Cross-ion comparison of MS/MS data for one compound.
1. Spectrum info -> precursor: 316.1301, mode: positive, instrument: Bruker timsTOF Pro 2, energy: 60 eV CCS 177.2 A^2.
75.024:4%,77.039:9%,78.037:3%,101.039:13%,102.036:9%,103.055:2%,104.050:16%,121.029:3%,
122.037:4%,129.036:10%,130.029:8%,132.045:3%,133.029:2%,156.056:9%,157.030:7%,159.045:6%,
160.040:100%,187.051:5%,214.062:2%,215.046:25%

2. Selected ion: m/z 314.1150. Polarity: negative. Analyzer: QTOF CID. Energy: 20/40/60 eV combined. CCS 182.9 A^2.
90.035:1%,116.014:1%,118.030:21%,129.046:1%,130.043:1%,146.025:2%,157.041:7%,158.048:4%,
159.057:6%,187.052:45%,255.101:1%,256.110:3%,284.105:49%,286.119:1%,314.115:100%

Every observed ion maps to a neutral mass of 315.1228 from 316.1301 as [M+H]+, 315.1223 from 314.1150 as [M-H]-.
{"formula": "C16H17N3O4", "fragments": "from the [M-H]- precursor, 284.105 C15H14N3O3-, 187.052 C10H7N2O2-, 159.057 C9H7N2O-, 158.048 C9H6N2O-, 157.041 C9H5N2O-", "smiles": "CC1(CNC(=O)c2cc(-c3ccc4c(c3)OCO4)n[nH]2)COC1"}
